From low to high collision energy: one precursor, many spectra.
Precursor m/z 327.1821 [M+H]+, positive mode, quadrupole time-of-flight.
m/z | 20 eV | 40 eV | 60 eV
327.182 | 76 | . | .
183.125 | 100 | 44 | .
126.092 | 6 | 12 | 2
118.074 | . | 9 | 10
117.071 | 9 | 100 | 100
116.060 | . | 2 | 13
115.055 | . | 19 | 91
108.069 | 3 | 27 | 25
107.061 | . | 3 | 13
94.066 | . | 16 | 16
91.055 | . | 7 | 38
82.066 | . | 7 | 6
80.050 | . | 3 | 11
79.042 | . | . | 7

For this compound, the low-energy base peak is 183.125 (C8H15N4O+) and the high-energy base peak is 117.071 (C9H9+).
Formula	C18H22N4O2
Smiles	COC1CN(C(=O)C2Cc3ccccc3C2)CC1c1cn(C)nn1
Name	4-[(3S,4S)-1-(2,3-dihydro-1H-indene-2-carbonyl)-4-methoxypyrrolidin-3-yl]-1-methyl-1H-1,2,3-triazole
